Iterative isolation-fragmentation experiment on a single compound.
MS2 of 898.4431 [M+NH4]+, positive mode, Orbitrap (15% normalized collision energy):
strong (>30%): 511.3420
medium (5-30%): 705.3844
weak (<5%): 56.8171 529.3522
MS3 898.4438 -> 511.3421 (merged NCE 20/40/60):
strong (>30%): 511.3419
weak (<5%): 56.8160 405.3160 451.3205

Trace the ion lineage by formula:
C44H68NO18+ -(C12H21NO13)-> C32H47O5+
Proposed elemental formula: C44H64O18. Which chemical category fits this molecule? Lipids and lipid-like molecules > Prenol lipids > Terpene glycosides. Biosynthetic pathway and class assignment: Terpenoids > Triterpenoids. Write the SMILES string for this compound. CC(=O)OC1CC(C)(C(=O)O)CC2C3=CC(=O)C4C5(C)CCC(OC6OC(C(=O)O)C(O)C(O)C6OC6OC(C(=O)O)C(O)C(O)C6O)C(C)(C)C5CCC4(C)C3(C)CCC12C. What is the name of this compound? 22-Acetoxyglycyrrhizin. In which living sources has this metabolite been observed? Glycyrrhiza inflata, Glycyrrhiza uralensis and 1 more.
